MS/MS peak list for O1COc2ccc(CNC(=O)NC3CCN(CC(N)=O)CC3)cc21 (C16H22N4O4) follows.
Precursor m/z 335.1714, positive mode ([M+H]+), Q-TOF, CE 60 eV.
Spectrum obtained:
| m/z | rel. int. |
|---|---|
| 77.0389 | 20 |
| 79.0550 | 7 |
| 84.0813 | 9 |
| 96.0445 | 3 |
| 96.0813 | 21 |
| 105.0341 | 10 |
| 135.0446 | 100 |
| 139.0869 | 60 |
CCS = 180.8
